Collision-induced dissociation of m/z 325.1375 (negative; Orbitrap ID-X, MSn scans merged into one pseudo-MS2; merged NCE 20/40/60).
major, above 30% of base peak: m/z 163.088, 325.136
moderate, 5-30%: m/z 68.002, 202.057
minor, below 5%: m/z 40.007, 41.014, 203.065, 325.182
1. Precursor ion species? [M-H]-
2. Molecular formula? C19H22N2OS
3. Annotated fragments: 203.065 C11H11N2S-; 202.057 C11H10N2S-
4. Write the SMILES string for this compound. CCc1ccc(-c2csc(NC(=O)C3CC4CCC3C4)n2)cc1
